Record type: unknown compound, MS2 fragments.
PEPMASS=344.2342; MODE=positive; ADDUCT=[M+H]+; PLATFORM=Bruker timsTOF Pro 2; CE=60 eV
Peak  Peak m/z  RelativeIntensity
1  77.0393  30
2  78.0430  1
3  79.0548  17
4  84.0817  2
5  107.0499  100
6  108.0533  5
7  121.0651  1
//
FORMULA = C20H29N3O2
SMILES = O=C1NCCN1C1CCCN(Cc2ccccc2OC2CCCC2)C1
